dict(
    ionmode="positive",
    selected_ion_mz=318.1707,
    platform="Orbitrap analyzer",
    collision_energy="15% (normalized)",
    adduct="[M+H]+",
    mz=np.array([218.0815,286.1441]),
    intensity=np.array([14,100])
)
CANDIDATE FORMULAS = C11H20F5N5 (-1.5 ppm), C18H23NO4 (+2.3 ppm), C16H25F2NOS (+2.9 ppm); 14 CHNOPSFCl formulas within 5 ppm
FORMULA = C18H23NO4
PRECURSOR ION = C18H24NO4+
CLASS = Organoheterocyclic compounds > Furopyridines
NP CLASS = Alkaloids; Anthranilic acid alkaloids; Quinoline alkaloids
SMILES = COc1c2c(nc3occc13)C(CC=C(C)C)(OC)C(O)CC2
NAME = Haplophyllidine
MAIN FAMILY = Rutaceae
